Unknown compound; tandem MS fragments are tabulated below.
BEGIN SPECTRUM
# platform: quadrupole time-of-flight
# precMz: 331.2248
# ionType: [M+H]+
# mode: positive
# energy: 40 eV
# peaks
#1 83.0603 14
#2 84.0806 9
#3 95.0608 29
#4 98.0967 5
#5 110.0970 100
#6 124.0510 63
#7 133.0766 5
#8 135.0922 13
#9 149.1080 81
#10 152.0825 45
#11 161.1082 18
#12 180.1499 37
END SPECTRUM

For [M+H]+ the neutral molecule weighs 331.2248 - 1.0073 = 330.2175.
Against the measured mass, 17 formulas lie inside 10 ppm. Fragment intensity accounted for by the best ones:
C14H27FN6O2 -1.3 ppm, 89%
C17H26N6O +2.2 ppm, 95%
C15H31N4O2P -2.8 ppm, 89%
Scoring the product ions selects C17H26N6O (mass error +2.2 ppm, RDBE 8).
Fragment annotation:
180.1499 C10H18N3+, loss of C7H9N3O
161.1082 C10H13N2+, loss of C7H14N4O
152.0825 C7H10N3O+, loss of C10H17N3
149.1080 C9H13N2+, loss of C8H14N4O
135.0922 C8H11N2+, loss of C9H16N4O
124.0510 C5H6N3O+, loss of C12H21N3
110.0970 C7H12N+, loss of C10H15N5O
95.0608 C5H7N2+, loss of C12H20N4O
83.0603 C4H7N2+, loss of C13H20N4O
Confirmed: CCOc1cc(NCC2CCCN(C)C2c2ccnn2C)ncn1 (C17H26N6O).
Record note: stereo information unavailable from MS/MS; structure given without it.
